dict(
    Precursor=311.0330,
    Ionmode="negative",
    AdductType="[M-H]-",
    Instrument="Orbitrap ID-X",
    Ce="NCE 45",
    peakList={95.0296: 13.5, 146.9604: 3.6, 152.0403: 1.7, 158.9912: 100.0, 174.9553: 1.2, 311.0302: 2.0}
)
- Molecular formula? C13H13FN2O2S2
- Does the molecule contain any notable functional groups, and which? sulfonamide, benzene ring, thiazole, aryl fluoride
- Structure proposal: O=S(=O)(Nc1nc2c(s1)CCCC2)c1ccc(F)cc1
